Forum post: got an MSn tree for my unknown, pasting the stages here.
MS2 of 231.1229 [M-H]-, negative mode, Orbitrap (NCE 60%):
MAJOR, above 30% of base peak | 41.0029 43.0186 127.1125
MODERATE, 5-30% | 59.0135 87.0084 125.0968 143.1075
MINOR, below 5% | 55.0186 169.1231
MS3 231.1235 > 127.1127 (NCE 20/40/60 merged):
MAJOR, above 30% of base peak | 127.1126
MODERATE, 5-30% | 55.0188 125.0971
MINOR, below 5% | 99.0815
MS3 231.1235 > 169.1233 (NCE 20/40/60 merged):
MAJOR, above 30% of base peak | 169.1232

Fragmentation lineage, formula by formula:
C11H19O5- -(C3H4O4)-> C8H15O-
C11H19O5- -(CH2O3)-> C10H17O2-
Neutral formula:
C11H20O5
In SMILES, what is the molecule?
CCCCCCC(C(=O)O)C(O)CC(=O)O
